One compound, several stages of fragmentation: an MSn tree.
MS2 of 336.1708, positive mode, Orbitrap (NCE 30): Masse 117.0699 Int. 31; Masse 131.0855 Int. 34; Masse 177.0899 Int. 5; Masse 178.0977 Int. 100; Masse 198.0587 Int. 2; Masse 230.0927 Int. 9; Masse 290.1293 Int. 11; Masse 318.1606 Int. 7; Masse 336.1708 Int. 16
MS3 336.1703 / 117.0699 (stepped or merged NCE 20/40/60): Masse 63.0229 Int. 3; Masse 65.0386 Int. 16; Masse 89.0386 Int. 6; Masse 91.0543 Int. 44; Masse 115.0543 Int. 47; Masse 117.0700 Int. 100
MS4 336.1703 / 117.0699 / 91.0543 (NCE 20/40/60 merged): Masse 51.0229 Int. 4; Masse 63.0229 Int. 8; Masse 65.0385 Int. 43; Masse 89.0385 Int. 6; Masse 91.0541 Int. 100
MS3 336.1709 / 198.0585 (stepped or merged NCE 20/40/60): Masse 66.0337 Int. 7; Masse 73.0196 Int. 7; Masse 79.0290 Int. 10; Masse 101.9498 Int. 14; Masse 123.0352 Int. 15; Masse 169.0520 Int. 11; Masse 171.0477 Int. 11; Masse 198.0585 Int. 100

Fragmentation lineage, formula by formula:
C20H22N3O2+, minus C11H13N3O2 gives C9H9+, minus C2H2 gives C7H7+
adduct	[M+H]+
formula	C20H21N3O2
smiles	C1CN(c2cccc(NC(=O)C3(c4ccccc4)CCC3)c2)C(=O)N1
